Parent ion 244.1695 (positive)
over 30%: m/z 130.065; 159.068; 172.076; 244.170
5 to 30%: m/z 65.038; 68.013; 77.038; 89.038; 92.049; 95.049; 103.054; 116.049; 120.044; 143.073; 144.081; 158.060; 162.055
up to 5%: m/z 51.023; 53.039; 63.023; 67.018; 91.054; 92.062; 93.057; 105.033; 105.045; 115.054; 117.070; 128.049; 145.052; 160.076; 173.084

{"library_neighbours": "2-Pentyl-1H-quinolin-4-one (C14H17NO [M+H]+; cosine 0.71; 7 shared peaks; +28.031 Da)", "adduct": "[M+H]+", "candidate_formulas": "C16H21NO (-0.4 ppm), C6H19F2N7O (+1.3 ppm), C11H21F4N (+5.0 ppm)", "formula": "C16H21NO", "fragments": "172.076 C11H10NO+, 159.068 C10H9NO+, 158.060 C10H8NO+, 144.081 C10H10N+, 143.073 C10H9N+, 130.065 C9H8N+, 116.049 C8H6N+, 77.038 C6H5+", "rdbe": "7", "class": "Quinolines and derivatives", "smiles": "CCCCCCCc1cc(=O)c2ccccc2[nH]1", "name": "2-heptylquinolin-4(1H)-one", "reported_from": "Ruta graveolens, Pseudomonas aeruginosa", "instrument": "Orbitrap ID-X, MSn scans merged into one pseudo-MS2", "collision_energy": "stepped or merged NCE 20/40/60"}
